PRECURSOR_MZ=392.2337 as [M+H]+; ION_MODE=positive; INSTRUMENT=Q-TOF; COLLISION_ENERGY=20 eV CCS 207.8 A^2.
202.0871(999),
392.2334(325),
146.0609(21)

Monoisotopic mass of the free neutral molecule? 391.2260
Elemental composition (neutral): C24H29N3O2
Assigned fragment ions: 202.0871 C12H12NO2+
Proposed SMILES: CCC(=O)N1CCc2cc(C(=O)N3CCN(CCc4ccccc4)CC3)ccc21
